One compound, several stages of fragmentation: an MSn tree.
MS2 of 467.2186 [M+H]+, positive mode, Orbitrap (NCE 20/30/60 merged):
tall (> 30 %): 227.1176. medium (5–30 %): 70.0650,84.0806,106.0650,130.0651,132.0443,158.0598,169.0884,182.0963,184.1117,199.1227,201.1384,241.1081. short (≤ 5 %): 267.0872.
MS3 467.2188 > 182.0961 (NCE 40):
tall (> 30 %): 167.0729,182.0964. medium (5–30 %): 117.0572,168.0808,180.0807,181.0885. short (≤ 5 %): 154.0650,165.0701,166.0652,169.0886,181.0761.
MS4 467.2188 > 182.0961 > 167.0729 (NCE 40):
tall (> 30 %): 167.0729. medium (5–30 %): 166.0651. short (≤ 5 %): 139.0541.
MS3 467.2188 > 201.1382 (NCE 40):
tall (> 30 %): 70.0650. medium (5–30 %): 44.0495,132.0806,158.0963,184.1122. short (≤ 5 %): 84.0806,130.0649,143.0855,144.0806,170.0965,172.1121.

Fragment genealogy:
C27H27N6O2+ -(C14H15N5O2)-> C13H12N+ -(CH3)-> C12H9N+
C27H27N6O2+ -(C14H10N4O2)-> C13H17N2+
State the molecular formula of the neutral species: C27H26N6O2
Top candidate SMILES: O=C(Nc1cccc(Cn2nc3ccccn3c2=O)c1)N1CCCC(c2cc3ccccc3[nH]2)C1
